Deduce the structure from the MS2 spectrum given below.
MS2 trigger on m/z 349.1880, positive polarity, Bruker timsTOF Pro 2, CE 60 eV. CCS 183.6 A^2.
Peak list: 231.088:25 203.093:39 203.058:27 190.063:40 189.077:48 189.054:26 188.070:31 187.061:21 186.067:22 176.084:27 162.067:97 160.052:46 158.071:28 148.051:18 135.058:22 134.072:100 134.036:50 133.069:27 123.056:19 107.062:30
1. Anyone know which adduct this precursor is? [M+H]+
2. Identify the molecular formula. C17H24N4O4
3. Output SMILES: CCOC(=O)c1c(C)nn2c(=O)cc(CN3CCOCC3(C)C)[nH]c12
